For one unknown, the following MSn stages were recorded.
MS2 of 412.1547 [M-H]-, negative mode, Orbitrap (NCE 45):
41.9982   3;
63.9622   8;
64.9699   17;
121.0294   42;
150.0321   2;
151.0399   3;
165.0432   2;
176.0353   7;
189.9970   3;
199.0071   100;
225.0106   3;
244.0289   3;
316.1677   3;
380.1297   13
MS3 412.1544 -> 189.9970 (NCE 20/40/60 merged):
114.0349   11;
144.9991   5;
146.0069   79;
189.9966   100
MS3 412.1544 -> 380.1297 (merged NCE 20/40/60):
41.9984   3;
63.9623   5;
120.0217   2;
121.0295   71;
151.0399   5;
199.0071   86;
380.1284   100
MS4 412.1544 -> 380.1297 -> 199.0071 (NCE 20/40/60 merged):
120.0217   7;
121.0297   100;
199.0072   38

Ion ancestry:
C18H26N3O6S- -(C9H22N2O4)-> C9H4NO2S-
C18H26N3O6S- -(CH4O)-> C17H22N3O5S- -(C9H15N3O)-> C8H7O4S-
1. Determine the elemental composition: C18H27N3O6S
2. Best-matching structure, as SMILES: COC(=O)c1ccc(OC)c(S(=O)(=O)NCC2CCN(C(=O)N(C)C)CC2)c1
